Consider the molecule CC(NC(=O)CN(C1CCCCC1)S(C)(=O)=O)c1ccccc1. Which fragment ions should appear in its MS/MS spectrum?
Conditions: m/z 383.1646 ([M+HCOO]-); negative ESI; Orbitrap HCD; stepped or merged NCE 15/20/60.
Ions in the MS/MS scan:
44.9976 <100> 337.1589 <99> [C17H25N2O3S-] 78.9853 <44> [CH3O2S-] 259.1812 <21> [C16H23N2O-] 63.9619 <20> [O2S-]
